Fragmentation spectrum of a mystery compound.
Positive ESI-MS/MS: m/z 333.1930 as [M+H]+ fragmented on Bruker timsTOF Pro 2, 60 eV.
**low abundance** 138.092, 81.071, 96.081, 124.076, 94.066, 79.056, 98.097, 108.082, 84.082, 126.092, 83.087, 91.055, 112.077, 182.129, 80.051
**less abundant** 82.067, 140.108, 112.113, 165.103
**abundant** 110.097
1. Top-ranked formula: C17H24N4O3
2. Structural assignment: Cc1noc(C)c1C(C)c1nc(C2CN3CCCCC3CO2)no1
